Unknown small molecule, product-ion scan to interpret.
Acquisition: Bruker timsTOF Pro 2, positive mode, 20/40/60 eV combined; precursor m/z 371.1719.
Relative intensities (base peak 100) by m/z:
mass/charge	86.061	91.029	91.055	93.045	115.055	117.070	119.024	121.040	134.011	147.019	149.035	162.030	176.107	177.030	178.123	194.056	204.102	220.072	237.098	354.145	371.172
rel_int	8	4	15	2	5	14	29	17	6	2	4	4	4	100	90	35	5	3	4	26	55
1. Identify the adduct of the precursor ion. [M+H]+
2. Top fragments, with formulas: 194.056 C8H8N3O3+; 178.123 C11H16NO+; 177.030 C8H5N2O3+
3. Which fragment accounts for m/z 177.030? C8H5N2O3+
4. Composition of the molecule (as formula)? C19H22N4O4
5. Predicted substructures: amide; methoxy; urea; benzene ring; pyridine; morpholine
6. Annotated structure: COc1ncc(NC(=O)N2CCOCC2Cc2ccccc2)cc1C(N)=O
